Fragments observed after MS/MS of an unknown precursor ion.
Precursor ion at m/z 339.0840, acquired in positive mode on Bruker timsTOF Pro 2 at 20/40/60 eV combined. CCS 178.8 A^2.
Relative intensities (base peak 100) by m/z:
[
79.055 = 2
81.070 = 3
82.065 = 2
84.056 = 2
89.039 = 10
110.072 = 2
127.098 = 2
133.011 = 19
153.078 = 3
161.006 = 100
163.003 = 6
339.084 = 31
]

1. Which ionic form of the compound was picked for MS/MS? [M+H]+
2. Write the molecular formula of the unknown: C15H18N2O3S2
3. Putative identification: [1-(1-benzothiophene-2-carbonyl)piperidin-4-yl]methanesulfonamide
4. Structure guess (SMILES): NS(=O)(=O)CC1CCN(C(=O)c2cc3ccccc3s2)CC1
